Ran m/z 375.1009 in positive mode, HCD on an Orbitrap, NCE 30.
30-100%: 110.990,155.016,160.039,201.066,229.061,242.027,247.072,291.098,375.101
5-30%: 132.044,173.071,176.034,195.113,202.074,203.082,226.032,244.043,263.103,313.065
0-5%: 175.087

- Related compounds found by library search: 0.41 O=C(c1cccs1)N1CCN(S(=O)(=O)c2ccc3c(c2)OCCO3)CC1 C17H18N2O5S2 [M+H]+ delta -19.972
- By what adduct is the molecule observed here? [M+H]+
- Anyone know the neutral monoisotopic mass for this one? 374.0936
- Formulas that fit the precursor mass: C18H18N2O5S (-0.1 ppm), C16H20F2N2O2S2 (+0.5 ppm), C11H21ClF2N6S2 (+2.8 ppm), C11H20F6N2OS2 (+4.0 ppm); 78 CHNOPSFCl formulas within 5 ppm
- what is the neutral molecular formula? C18H18N2O5S
- Give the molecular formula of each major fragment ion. 291.098 C14H15N2O5+; 229.061 C12H9N2O3+; 160.039 C9H6NO2+
- What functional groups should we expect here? lactam, ketone, alcohol, pyridine, thiophene
- Give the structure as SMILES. O=C(C1=C(O)C(=O)N(CCOCCO)C1c1ccccn1)c1cccs1
